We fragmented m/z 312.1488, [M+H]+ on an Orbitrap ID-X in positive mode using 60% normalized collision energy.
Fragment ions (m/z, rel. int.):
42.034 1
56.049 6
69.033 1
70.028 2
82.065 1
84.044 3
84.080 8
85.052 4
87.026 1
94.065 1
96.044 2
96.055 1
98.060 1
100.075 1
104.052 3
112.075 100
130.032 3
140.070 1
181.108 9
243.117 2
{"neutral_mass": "311.1416", "precursor_ion": "C13H22N5O2S+", "fragments": "181.108 C8H13N4O+, 130.032 C5H8NOS+, 112.075 C6H10NO+, 104.052 C4H10NS+, 84.080 C5H10N+, 56.049 C3H6N+", "formula": "C13H21N5O2S", "rdbe": "6", "groups": "amide, tertiary amine, thioether, morpholine", "smiles": "O=C(C1CN(CCn2nccn2)CCO1)N1CCSCC1", "name": "2-(thiomorpholine-4-carbonyl)-4-[2-(2H-1,2,3-triazol-2-yl)ethyl]morpholine"}
